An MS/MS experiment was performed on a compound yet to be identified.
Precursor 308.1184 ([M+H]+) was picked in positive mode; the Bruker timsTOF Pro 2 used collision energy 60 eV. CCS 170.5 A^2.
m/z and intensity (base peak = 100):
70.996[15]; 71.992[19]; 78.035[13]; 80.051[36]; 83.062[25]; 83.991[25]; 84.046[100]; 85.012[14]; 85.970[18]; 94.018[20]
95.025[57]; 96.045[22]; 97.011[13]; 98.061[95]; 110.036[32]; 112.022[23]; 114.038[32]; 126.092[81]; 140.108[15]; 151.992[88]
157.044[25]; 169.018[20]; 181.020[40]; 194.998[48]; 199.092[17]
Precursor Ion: C13H18N5O2S+
Fragments: 181.020 C6H5N4OS+, 151.992 C5H2N3OS+, 126.092 C7H12NO+, 98.061 C5H8NO+, 96.045 C5H6NO+, 84.046 C4H6NO+, 83.062 C4H7N2+, 80.051 C5H6N+
Formula: C13H17N5O2S
Rdbe: 8
Smiles: CCCN1CC(CNc2nnc(-c3ccon3)s2)CC1=O
